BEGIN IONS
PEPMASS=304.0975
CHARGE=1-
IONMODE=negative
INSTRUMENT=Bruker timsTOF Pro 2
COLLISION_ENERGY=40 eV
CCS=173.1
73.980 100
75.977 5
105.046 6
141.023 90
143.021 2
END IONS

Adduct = [M-H]-
Neutral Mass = 305.1043
Candidate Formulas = C14H16ClN5O (+1.4 ppm), C9H21FNO7P (+2.7 ppm), C13H20ClNO5 (+5.8 ppm); 49 CHNOPSFCl formulas within 10 ppm
Formula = C14H16ClN5O
Smiles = O=C(Nc1ccnn1CC1CC1)c1[nH]nc(C2CC2)c1Cl
Name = 4-chloro-3-cyclopropyl-N-[1-(cyclopropylmethyl)-1H-pyrazol-5-yl]-1H-pyrazole-5-carboxamide
